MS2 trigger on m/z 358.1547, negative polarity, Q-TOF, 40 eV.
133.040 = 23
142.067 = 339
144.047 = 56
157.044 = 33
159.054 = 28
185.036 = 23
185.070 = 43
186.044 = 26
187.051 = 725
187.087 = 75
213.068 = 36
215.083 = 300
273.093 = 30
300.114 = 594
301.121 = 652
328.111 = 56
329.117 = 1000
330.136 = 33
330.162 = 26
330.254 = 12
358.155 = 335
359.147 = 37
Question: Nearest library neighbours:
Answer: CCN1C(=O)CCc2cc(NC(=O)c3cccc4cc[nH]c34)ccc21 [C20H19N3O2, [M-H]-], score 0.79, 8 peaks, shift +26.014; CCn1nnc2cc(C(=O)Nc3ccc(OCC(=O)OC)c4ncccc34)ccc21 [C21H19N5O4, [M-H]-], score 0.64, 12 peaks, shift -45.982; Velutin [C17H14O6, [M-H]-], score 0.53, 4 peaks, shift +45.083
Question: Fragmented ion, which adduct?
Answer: [M-H]-
Question: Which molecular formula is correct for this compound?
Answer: C22H21N3O2
Question: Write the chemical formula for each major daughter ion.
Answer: 329.117 C20H15N3O2-, 300.114 C19H14N3O-, 215.083 C12H11N2O2-, 187.051 C10H7N2O2-, 142.067 C10H8N-
Question: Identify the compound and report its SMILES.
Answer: CCN1C(=O)CCc2cc(NC(=O)c3ccc4nc(C)ccc4c3)ccc21
